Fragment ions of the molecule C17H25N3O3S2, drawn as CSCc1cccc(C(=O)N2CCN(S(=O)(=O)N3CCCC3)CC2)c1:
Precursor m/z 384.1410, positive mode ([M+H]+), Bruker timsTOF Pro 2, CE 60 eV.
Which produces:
89.040 <0.90> C7H5+
90.047 <0.54> C7H6+
91.055 <0.36> C7H7+
97.011 <0.46>
103.055 <0.23> C8H7+
104.063 <0.11>
118.042 <0.72> C3H8N3S+
119.049 <0.44> C8H7O+
121.011 <0.13> C7H5S+
122.019 <0.81> C7H6S+
137.043 <0.67> C8H9S+
165.038 <1.00> C9H9OS+
